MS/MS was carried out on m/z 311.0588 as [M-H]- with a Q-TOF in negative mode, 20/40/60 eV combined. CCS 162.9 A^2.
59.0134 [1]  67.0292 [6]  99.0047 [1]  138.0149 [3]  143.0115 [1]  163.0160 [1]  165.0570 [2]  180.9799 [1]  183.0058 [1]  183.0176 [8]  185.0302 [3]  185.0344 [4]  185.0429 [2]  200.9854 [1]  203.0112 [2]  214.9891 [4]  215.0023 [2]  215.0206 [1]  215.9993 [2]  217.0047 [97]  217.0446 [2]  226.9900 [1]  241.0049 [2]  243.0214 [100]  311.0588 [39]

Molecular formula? C13H11F3N4S. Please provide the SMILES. Cc1cc(C(F)(F)F)c(C#N)c(SCCn2ccnc2)n1. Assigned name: 2-{[2-(1H-imidazol-1-yl)ethyl]sulfanyl}-6-methyl-4-(trifluoromethyl)pyridine-3-carbonitrile.
